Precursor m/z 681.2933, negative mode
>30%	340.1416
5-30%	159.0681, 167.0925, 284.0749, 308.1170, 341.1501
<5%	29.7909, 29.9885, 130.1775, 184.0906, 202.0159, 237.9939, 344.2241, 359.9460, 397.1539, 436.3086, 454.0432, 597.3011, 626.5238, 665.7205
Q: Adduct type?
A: [2M-H]-
Q: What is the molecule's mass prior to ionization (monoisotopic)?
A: 341.1488
Q: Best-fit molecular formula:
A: C17H19N5O3
Q: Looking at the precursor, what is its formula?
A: C34H37N10O6-
Q: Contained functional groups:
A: amide; lactam; methoxy; benzene ring; pyrrolidine
Q: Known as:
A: 2-{2-[(3S,4S)-3-methoxy-4-(1H-1,2,3-triazol-4-yl)pyrrolidin-1-yl]-2-oxoethyl}-2,3-dihydro-1H-isoindol-1-one
Q: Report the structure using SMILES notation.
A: COC1CN(C(=O)CN2Cc3ccccc3C2=O)CC1c1c[nH]nn1
Q: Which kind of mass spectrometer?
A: Bruker timsTOF Pro 2
Q: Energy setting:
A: stepped 20/40/60 eV
Q: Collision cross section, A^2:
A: 240.5
